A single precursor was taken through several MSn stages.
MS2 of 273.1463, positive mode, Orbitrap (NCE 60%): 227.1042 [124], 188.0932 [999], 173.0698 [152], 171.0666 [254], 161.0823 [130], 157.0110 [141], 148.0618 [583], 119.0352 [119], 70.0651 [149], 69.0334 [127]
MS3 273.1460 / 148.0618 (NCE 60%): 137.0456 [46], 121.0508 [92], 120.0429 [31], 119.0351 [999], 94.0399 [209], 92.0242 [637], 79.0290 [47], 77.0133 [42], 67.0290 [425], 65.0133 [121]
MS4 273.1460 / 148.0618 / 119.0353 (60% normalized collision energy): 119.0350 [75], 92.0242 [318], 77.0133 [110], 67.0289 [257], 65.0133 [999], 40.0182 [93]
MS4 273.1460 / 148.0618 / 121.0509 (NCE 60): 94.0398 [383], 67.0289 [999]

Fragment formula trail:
C13H17N6O+, minus C7H11NO gives C6H6N5+, minus CH3N gives C5H3N4+
C13H17N6O+, minus C7H11NO gives C6H6N5+, minus CHN gives C5H5N4+
ADDUCT	[M+H]+
FORMULA	C13H16N6O
SMILES	O=C1CCCN1C1CCN(c2ncnc3nc[nH]c23)C1
